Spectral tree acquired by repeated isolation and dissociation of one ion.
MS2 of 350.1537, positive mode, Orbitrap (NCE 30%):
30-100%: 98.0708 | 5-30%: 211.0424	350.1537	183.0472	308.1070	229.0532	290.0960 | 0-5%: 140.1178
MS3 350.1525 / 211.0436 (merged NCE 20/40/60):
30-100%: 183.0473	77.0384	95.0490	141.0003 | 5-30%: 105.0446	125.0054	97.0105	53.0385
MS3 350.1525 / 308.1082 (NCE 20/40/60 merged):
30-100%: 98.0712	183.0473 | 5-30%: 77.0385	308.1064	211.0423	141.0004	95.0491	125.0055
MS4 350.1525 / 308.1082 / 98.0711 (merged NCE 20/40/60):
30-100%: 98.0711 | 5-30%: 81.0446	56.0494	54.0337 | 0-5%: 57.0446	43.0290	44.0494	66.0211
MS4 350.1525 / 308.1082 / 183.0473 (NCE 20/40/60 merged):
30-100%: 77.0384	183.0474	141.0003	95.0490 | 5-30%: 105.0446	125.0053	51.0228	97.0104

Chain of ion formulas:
C17H24N3O3S+, minus C7H13N3 gives C10H11O3S+
C17H24N3O3S+, minus C3H6 gives C14H18N3O3S+, minus C10H10O3S gives C4H8N3+
C17H24N3O3S+, minus C3H6 gives C14H18N3O3S+, minus C5H7N3O gives C9H11O2S+
- Ion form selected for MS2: [M+H]+
- Identify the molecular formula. C17H23N3O3S
- Identify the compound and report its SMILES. Cc1cc(NC(=O)CCCS(=O)(=O)c2ccccc2)n(C(C)C)n1
